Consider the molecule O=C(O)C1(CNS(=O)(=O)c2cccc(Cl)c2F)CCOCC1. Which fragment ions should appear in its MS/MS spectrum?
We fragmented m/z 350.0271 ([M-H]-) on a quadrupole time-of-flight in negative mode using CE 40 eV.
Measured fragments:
High [above 30% of base peak]: m/z 207.9640 [C6H4ClFNO2S-]	187.9578 [C6H3ClNO2S-]
Mid [5-30%]: m/z 77.9646 [NO2S-]	144.0018
